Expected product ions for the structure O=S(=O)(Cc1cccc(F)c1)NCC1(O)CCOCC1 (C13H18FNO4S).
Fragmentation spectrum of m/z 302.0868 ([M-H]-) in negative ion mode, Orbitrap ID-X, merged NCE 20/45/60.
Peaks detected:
faint (below 5%): 91.981 [CH2NO2S-] 109.045 [C7H6F-]
moderate (5-30%): 188.018 [C7H7FNO2S-] 78.973 [HNO2S-] 64.970 [HO2S-]
intense (above 30% of base peak): 302.088 [C13H17FNO4S-] 63.962 [O2S-]
